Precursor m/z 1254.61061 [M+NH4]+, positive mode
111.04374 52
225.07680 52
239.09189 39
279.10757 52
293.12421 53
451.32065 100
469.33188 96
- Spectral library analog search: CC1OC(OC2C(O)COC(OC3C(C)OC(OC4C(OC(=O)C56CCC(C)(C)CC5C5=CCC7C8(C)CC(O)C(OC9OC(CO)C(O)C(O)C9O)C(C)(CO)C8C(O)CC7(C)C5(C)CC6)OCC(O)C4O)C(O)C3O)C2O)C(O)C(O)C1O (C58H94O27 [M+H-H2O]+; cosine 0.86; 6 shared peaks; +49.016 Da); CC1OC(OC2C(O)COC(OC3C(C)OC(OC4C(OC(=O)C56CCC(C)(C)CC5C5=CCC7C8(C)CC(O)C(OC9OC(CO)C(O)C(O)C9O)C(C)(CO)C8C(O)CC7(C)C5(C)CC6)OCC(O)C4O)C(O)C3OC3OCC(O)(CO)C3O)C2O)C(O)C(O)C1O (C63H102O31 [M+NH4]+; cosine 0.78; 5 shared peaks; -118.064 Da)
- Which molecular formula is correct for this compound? C58H92O28
- The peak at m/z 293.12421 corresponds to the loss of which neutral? C46H75NO20
- Predicted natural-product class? Terpenoids > Triterpenoids > Oleanane triterpenoids
- Give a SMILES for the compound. CC1OC(OC2C(O)COC(OC3C(C)OC(OC4C(OC(=O)C56CCC(C)(C)CC5C5=CCC7C8(C)CC(O)C(OC9OC(C(=O)O)C(O)C(O)C9O)C(C)(CO)C8C(O)CC7(C)C5(C)CC6)OCC(O)C4O)C(O)C3O)C2O)C(O)C(O)C1O
- Compound: Butyroside C
- Usual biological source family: Sapotaceae
- Which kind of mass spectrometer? Orbitrap ID-X
- CE: NCE 20%
